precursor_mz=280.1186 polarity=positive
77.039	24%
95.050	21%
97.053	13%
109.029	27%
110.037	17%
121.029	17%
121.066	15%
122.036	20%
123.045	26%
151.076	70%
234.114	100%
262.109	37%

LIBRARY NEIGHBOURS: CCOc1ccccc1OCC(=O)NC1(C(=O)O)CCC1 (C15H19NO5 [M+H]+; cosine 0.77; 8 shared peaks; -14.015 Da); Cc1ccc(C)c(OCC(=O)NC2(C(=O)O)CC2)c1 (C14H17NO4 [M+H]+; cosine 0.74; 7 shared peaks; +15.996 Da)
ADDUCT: [M+H]+
FORMULA: C14H17NO5
FRAGMENTS: 262.109 C14H16NO4+; 234.114 C13H16NO3+; 151.076 C9H11O2+; 123.045 C7H7O2+; 109.029 C6H5O2+
NEUTRAL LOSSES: H2O (water) to 262.109, CH2O2 (formic acid (or H2O + CO)) to 234.114
SMILES: CCOc1ccccc1OCC(=O)NC1(C(=O)O)CC1
INSTRUMENT: Bruker timsTOF Pro 2
COLLISION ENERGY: 20/40/60 eV combined
